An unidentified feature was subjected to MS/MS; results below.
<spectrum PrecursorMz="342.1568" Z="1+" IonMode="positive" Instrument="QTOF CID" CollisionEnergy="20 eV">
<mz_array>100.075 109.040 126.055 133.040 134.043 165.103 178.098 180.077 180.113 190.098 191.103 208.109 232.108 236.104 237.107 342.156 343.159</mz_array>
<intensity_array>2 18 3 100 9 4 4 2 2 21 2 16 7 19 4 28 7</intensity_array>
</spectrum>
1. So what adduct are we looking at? [M+H]+
2. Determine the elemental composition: C17H19N5O3
3. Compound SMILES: CC1CN(C(=O)c2ccc(C#N)n2C)CC(c2nc(C3CC3)no2)O1
